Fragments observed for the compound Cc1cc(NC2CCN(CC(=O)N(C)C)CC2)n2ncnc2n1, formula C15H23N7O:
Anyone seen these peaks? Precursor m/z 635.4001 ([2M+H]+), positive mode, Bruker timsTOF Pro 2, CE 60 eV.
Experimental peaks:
96.082;0.60 | 115.086;0.09 | 167.118;0.11 | 169.133;1.00 | 318.205;0.28
